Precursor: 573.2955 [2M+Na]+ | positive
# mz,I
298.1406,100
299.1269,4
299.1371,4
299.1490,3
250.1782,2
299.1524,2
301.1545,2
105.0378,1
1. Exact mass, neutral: 275.1521
2. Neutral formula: C16H21NO3
3. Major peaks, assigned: 298.1406 C16H21NNaO3+
4. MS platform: Bruker timsTOF Pro 2
5. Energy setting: 40 eV
6. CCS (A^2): 235.3
